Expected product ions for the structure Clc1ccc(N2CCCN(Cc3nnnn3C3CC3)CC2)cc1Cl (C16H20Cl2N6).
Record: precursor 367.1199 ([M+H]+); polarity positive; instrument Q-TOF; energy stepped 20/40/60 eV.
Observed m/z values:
mz=144.9612 int=48
mz=164.0268 int=35
mz=171.9723 int=107
mz=179.0499 int=34
mz=214.0193 int=115
mz=226.0192 int=44
mz=257.0614 int=1000
mz=367.1206 int=124
